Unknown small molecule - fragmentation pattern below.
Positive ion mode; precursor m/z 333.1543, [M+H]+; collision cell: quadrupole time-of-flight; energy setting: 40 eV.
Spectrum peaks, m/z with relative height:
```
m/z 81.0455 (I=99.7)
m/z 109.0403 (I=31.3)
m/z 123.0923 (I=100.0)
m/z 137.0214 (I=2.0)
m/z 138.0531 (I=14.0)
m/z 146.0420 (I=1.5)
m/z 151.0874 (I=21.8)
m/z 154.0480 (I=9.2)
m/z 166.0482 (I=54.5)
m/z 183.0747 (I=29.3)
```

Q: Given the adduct [M+H]+, what is the neutral mass? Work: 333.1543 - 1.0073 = 332.1470 Da.
Elemental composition C14H19F3N4O2 (+3.0 ppm, RDBE 6), picked from 50 formulas within 10 ppm.
What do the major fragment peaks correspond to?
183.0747 C6H10F3N2O+, loss of C8H10N2O
166.0482 C6H7F3NO+, loss of C8H13N3O
154.0480 C5H7F3NO+, loss of C9H13N3O
138.0531 C5H7F3N+, loss of C9H13N3O2
Fragment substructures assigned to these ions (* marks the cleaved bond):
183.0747 *N1CC(C(N)=O)C(C(F)(F)F)C1
138.0531 *C1CN(*)CC1C(F)(F)F
ID: CC(C)n1ccc(CC(=O)N2CC(C(N)=O)C(C(F)(F)F)C2)n1  FORMULA: C14H19F3N4O2
